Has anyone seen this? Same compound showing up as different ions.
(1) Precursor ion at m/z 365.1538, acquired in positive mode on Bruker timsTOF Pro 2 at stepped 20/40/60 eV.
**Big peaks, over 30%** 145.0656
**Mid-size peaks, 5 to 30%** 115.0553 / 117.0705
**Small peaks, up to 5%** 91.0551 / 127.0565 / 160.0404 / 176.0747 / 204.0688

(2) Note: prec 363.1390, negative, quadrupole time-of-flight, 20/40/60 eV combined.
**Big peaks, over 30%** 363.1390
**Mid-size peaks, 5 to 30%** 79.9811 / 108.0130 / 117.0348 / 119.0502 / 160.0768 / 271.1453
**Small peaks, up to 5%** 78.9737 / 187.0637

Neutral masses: 364.1465 from 365.1538 as [M+H]+, 364.1463 from 363.1390 as [M-H]-.
formula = C18H24N2O4S
fragments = from the [M+H]+ precursor, 176.0747 C7H14NO2S+, 145.0656 C10H9O+, 117.0705 C9H9+, 115.0553 C9H7+, 91.0551 C7H7+
smiles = CCS(=O)(=O)N1CCC(C(=O)NC(C)c2cc3ccccc3o2)CC1
